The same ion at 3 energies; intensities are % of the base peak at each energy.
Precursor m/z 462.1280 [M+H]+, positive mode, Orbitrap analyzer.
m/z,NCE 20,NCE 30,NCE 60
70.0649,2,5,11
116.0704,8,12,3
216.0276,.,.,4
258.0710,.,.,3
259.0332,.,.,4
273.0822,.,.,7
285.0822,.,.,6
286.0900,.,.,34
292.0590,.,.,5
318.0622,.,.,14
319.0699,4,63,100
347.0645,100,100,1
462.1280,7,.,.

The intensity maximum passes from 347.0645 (C20H12FN2OS+) at low energy to 319.0699 (C19H12FN2S+) at high energy.
{"fragments": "347.0645 C20H12FN2OS+; 319.0699 C19H12FN2S+; 318.0622 C19H11FN2S+; 116.0704 C5H10NO2+; 70.0649 C4H8N+", "formula": "C25H20FN3O3S", "smiles": "N#Cc1c(-c2ccc(F)cc2)cc(-c2ccccc2)nc1SCC(=O)N1CCCC1C(=O)O"}
